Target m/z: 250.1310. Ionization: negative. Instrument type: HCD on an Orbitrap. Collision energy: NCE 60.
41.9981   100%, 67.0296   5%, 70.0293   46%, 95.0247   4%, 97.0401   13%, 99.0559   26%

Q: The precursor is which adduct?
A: [M-H]-
Q: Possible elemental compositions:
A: C11H17N5O2 (+0.2 ppm), C11H25NOS2 (+2.1 ppm), C6H18ClN9 (+3.6 ppm), C8H18FN5O3 (-4.3 ppm)
Q: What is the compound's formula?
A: C11H17N5O2
Q: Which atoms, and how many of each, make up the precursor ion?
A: C11H16N5O2-
Q: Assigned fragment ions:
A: 99.0559 C4H7N2O-; 70.0293 C3H4NO-; 41.9981 CNO-
Q: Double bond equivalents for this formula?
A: 6
Q: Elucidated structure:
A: CCc1nn(C)cc1NC(=O)N1CCNC(=O)C1
